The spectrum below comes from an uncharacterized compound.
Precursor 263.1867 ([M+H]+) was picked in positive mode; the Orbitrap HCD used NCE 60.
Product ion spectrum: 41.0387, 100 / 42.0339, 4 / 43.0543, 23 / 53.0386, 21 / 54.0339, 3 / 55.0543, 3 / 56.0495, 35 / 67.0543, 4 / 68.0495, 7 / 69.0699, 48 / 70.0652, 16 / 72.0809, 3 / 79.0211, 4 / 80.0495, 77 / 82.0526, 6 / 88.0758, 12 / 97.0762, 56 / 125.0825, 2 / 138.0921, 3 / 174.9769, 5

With [M+H]+ as the ion type, we get M = 263.1867 - 1.0073 = 262.1794.
Searched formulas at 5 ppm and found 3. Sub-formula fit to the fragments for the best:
C14H22N4O +0.2 ppm, 97%
C14H30S2 +2.0 ppm, 40%
C11H23FN4O2 -4.1 ppm, 80%
Fragments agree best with C14H22N4O, which has 6 rings plus double bonds and a +0.2 ppm error.
Sub-formulas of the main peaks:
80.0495 C5H6N+, loss of C9H17N3O
69.0699 C5H9+, loss of C9H14N4O
56.0495 C3H6N+, loss of C11H17N3O
43.0543 C3H7+, loss of C11H16N4O
41.0387 C3H5+, loss of C11H18N4O
Compound: C1c2c(nnn2C2CC(C)C2)CCN1C(=O)C(C)C; Formula: C14H22N4O
